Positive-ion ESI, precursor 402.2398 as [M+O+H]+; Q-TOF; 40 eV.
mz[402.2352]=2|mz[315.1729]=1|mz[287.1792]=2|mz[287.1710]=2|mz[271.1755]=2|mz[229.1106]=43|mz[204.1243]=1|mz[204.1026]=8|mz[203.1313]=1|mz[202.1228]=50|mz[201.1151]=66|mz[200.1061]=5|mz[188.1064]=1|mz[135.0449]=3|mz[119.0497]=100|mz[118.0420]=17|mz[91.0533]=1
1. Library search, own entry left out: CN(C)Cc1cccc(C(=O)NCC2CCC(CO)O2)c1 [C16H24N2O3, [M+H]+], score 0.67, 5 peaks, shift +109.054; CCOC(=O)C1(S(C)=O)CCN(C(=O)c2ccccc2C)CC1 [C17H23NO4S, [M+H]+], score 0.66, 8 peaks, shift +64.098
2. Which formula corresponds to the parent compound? C22H31N3O3
3. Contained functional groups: amide; tertiary amine; benzene ring; piperidine; morpholine; pyrrolidine
4. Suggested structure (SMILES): O=C(C1CCCCN1C(=O)c1cccc(CN2CCCC2)c1)N1CCOCC1
